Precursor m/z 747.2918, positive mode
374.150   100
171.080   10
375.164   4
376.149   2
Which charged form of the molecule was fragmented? [2M+H]+. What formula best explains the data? C22H19N3O3. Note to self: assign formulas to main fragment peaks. 374.150 C22H20N3O3+; 171.080 C12H11O+. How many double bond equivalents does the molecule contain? 15. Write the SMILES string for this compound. COc1ccc2cc(CN(C)C(=O)c3cc(-c4cccnc4)on3)ccc2c1. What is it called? N-[(6-methoxynaphthalen-2-yl)methyl]-N-methyl-5-(pyridin-3-yl)-1,2-oxazole-3-carboxamide. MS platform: Bruker timsTOF Pro 2. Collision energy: 20 eV. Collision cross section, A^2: 270.9.
